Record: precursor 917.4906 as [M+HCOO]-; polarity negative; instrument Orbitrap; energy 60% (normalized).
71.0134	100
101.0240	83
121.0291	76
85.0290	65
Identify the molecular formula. C48H72O14
Formula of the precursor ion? C49H73O16-
MS2 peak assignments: 121.0291 C7H5O2-, 101.0240 C4H5O3-, 85.0290 C4H5O2-, 71.0134 C3H3O2-
Functional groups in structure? ester; alcohol; glycoside; benzene ring
Output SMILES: C1C(OC(=O)c2ccccc2)C2(CO)C(O)CC3(C)C(=CCC4C5(C)CCC(OC6OCC(O)C(OC7OC(CO)C(O)C(O)C7O)C6O)C(C)(C)C5CCC43C)C2CC1(C)C
Detected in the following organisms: Glochidion eriocarpum
